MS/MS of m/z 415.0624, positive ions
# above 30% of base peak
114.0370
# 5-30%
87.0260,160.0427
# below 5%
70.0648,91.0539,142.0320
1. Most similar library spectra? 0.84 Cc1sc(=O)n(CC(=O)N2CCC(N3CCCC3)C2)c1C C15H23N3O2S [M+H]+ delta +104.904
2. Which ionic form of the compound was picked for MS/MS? [M+H]+
3. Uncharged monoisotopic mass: 414.0555
4. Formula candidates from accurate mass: C16H18N2O7S2 (-1.0 ppm), C14H16Cl2N8OS (+1.5 ppm), C12H11F5N6O3S (+4.3 ppm); 142 CHNOPSFCl formulas within 5 ppm
5. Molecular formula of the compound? C16H18N2O7S2
6. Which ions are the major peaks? 160.0427 C6H10NO2S+, 142.0320 C6H8NOS+, 114.0370 C5H8NS+, 87.0260 C4H7S+, 70.0648 C4H8N+
7. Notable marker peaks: 91.0539 = benzyl/tropylium
8. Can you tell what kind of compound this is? Carboxylic acids and derivatives / Amino acids, peptides, and analogues
9. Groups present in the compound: carboxylic acid, amide, lactam, sulfonic acid, thioether, benzene ring
10. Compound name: Sulbenicillin
11. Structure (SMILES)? CC1(C)SC2C(NC(=O)C(c3ccccc3)S(=O)(=O)O)C(=O)N2C1C(=O)O
12. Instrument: Orbitrap ID-X
13. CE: NCE 60
